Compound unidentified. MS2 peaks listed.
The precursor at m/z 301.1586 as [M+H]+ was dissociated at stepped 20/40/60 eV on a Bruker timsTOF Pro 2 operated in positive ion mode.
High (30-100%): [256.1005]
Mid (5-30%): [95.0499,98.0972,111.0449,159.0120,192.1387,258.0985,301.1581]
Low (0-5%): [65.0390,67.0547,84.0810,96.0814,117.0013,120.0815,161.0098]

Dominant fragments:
256.1005 C12H18NO3S+, 159.0120 C6H7O3S+, 98.0972 C6H12N+, 95.0499 C6H7O+, 67.0547 C5H7+
m/z 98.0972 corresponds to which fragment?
C6H12N+
Which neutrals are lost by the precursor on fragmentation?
C2H7N (dimethylamine or ethylamine) to 256.1005
What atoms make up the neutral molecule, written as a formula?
C14H24N2O3S
Sum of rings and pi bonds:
4
What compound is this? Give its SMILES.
CCNCC1CCN(S(=O)(=O)c2cc(C)oc2C)CC1
